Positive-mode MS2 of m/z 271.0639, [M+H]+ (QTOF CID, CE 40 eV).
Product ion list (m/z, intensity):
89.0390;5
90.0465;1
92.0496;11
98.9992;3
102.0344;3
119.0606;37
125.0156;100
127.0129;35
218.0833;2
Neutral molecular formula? C15H11ClN2O
SMILES: N#Cc1ccc(NC(=O)Cc2ccc(Cl)cc2)cc1
